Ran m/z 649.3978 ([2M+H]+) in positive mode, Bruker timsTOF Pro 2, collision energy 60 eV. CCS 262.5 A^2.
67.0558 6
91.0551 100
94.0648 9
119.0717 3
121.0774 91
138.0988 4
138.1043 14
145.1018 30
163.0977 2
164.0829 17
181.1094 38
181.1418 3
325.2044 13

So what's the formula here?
C19H24N4O
What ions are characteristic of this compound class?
91.0551 = benzyl/tropylium
Structure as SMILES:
O=C(NC1CCc2[nH]ncc2C1)NC(c1ccccc1)C1CCC1
What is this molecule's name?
1-[cyclobutyl(phenyl)methyl]-3-(4,5,6,7-tetrahydro-1H-indazol-5-yl)urea
